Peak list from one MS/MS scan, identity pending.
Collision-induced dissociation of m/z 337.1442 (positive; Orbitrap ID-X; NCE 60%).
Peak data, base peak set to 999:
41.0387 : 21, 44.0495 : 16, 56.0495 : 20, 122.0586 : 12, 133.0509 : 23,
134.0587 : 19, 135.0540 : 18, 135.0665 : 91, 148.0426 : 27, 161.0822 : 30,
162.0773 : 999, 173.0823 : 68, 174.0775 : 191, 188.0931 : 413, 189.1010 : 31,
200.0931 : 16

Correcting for [M+H]+, the parent compound comes out at 337.1442 - 1.0073 = 336.1369 Da.
Mass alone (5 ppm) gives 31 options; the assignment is C14H20N6O2S, error +0.2 ppm, RDBE 8.
Peak-by-peak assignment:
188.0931 C9H10N5+, loss of C5H11NO2S
174.0775 C8H8N5+, loss of C6H13NO2S
173.0823 C9H9N4+, loss of C5H12N2O2S
162.0773 C7H8N5+, loss of C7H13NO2S
135.0665 C6H7N4+, loss of C8H14N2O2S
The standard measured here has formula C14H20N6O2S and structure CN(CC1CN(c2ncnc3ncn(C)c23)C1)S(=O)(=O)C1CC1.
